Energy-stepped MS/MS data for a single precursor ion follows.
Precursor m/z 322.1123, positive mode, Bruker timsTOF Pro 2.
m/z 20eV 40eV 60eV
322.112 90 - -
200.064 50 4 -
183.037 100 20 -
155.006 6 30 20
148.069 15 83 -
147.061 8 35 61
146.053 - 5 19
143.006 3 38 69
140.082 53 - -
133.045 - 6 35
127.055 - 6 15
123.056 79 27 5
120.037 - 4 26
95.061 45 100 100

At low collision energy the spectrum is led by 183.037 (C10H9ClF+); at high energy, 95.061 (C5H7N2+) takes over.
Adduct	[M+H]+
Fragments	200.064 C10H12ClFN+, 183.037 C10H9ClF+, 155.006 C8H5ClF+, 148.069 C10H9F+, 147.061 C10H8F+, 146.053 C10H7F+, 143.006 C7H5ClF+, 140.082 C6H10N3O+
Formula	C16H17ClFN3O
Name	N-{[1-(2-chloro-4-fluorophenyl)cyclopropyl]methyl}-2-(5-methyl-1H-pyrazol-3-yl)acetamide
Smiles	Cc1cc(CC(=O)NCC2(c3ccc(F)cc3Cl)CC2)n[nH]1
